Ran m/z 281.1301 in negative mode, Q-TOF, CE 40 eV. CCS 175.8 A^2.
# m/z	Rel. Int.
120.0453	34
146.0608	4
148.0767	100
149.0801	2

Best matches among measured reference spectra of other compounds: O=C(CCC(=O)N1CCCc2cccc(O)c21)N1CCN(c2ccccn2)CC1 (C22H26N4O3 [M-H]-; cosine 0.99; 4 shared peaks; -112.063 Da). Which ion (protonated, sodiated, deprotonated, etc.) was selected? [M-H]-. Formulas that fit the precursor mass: C10H18N8S (-0.5 ppm), C17H18N2O2 (+1.9 ppm), C14H22ClF3 (+4.1 ppm); 22 CHNOPSFCl formulas within 10 ppm. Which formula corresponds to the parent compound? C17H18N2O2. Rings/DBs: 10. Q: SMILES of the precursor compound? c1ccc(O)c2c1CCCN2C(=O)C(C)c1cccnc1. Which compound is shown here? 1-(8-hydroxy-1,2,3,4-tetrahydroquinolin-1-yl)-2-(pyridin-3-yl)propan-1-one.
